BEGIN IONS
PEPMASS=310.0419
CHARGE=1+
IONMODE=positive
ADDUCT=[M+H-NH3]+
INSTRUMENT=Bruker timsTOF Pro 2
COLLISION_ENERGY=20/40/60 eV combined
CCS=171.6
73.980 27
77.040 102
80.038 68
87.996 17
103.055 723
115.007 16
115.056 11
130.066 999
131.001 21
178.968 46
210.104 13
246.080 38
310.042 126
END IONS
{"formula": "C13H15ClN4O2S", "diagnostic_ions": "77.040 = phenyl", "smiles": "Cn1ncc(Cl)c1S(=O)(=O)NC1Cc2ccccc2C1N"}
